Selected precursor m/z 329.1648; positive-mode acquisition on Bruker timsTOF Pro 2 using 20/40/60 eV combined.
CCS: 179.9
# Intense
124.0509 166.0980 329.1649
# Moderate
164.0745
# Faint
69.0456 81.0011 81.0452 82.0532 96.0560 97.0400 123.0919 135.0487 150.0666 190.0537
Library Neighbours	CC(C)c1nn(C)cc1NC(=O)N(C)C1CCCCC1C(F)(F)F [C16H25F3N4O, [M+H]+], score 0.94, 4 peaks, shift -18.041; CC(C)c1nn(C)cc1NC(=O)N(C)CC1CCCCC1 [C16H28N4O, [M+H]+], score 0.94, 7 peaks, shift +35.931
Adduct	[M+H]+
Formula	C14H24N4O3S
Precursor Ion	C14H25N4O3S+
Smiles	CC1CN(C(=O)Nc2cn(C)nc2C(C)C)CCS(=O)(=O)C1
Name	6-methyl-N-[1-methyl-3-(propan-2-yl)-1H-pyrazol-4-yl]-1,1-dioxo-1lambda6,4-thiazepane-4-carboxamide
